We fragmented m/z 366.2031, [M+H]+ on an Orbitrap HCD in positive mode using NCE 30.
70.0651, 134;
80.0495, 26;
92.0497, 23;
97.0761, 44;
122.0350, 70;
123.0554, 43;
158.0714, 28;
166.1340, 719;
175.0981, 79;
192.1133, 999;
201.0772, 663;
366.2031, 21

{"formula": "C19H23N7O", "fragments": "201.0772 C10H9N4O+, 192.1133 C10H14N3O+, 175.0981 C9H11N4+, 166.1340 C9H16N3+, 70.0651 C4H8N+", "smiles": "Cn1nccc1C1CCCN(C(=O)Nc2ccn(Cc3ccncc3)n2)C1"}
